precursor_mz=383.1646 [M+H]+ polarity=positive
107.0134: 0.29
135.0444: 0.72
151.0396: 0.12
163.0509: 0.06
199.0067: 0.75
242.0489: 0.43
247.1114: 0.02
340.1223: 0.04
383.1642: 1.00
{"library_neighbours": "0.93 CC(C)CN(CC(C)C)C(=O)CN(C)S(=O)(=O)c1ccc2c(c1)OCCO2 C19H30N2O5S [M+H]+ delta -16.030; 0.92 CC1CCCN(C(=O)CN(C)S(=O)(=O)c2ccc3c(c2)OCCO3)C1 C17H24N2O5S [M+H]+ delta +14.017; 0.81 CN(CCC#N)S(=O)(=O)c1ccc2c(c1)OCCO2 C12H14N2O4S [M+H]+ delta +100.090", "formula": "C18H26N2O5S", "smiles": "CCC1CCCCN1C(=O)CN(C)S(=O)(=O)c1ccc2c(c1)OCCO2", "name": "N-[2-(2-ethylpiperidin-1-yl)-2-oxoethyl]-N-methyl-2,3-dihydro-1,4-benzodioxine-6-sulfonamide", "instrument": "Bruker timsTOF Pro 2", "collision_energy": "stepped 20/40/60 eV", "ccs": "189.5"}
